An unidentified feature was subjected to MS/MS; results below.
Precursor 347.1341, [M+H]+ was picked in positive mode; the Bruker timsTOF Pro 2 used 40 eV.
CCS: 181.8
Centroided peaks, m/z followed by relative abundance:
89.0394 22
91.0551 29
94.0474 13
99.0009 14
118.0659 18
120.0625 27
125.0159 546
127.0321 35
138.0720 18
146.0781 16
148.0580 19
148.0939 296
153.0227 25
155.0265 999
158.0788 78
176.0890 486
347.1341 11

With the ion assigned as [M+H]+, the free molecule has mass 347.1341 - 1.0073 = 346.1268.
Of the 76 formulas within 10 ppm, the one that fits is C16H21ClF2N2O2 (+2.5 ppm, RDBE 6).
Explained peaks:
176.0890 C8H12F2NO+, loss of C8H10ClNO
158.0788 C8H10F2N+, loss of C8H12ClNO2
148.0939 C7H12F2N+, loss of C9H10ClNO2
Fragmentation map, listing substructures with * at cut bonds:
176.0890 *C(=O)C1CCN(CC(F)F)CC1
148.0939 *C1CCN(CC(F)F)CC1
Candidate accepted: COc1cc(Cl)ccc1CNC(=O)C1CCN(CC(F)F)CC1, C16H21ClF2N2O2.
